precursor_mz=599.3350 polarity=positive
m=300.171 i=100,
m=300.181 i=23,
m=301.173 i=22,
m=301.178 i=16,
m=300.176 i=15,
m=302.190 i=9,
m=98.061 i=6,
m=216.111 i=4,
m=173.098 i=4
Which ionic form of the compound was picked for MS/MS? [2M+H]+
Based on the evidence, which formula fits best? C17H21N3O2
Identify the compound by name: N-[3-(4-ethyl-6-oxo-1,6-dihydropyrimidin-2-yl)phenyl]-2,2-dimethylpropanamide
Structure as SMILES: CCc1cc(=O)[nH]c(-c2cccc(NC(=O)C(C)(C)C)c2)n1
Instrument: Bruker timsTOF Pro 2
CE: 60 eV
Collision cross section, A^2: 241.4
